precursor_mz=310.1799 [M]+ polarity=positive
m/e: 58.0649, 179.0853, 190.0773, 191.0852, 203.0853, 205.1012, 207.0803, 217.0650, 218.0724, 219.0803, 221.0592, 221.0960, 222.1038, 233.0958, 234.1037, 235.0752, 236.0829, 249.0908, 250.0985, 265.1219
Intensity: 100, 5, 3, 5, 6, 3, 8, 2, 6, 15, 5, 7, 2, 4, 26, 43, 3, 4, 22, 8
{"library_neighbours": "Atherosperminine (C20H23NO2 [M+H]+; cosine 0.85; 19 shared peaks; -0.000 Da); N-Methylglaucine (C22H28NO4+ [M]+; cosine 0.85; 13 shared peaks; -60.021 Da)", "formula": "C20H24NO2+", "fragments": "235.0752 C16H11O2+; 234.1037 C17H14O+; 58.0649 C3H8N+", "diagnostic_ions": "58.0649 = dimethyliminium", "class": "Alkaloids and derivatives > Aporphines", "name": "N-Methylnuciferine", "smiles": "COc1cc2c3c(c1OC)-c1ccccc1CC3[N+](C)(C)CC2", "instrument": "Orbitrap ID-X", "collision_energy": "60% (normalized)"}
